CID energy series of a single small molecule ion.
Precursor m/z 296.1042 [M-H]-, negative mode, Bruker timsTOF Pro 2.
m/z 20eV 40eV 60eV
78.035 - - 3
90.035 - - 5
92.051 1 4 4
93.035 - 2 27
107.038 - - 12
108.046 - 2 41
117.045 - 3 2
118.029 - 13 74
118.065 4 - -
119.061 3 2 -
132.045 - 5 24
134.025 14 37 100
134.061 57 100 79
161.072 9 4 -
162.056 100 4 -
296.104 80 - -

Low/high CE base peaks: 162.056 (C9H8NO2-) / 134.025 (C7H4NO2-).
{"fragments": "162.056 C9H8NO2-; 134.061 C8H8NO-; 134.025 C7H4NO2-; 132.045 C8H6NO-; 118.029 C7H4NO-; 108.046 C6H6NO-; 107.038 C6H5NO-", "formula": "C16H15N3O3", "smiles": "CC(C(=O)NCc1cccnc1)n1c(=O)oc2ccccc21"}
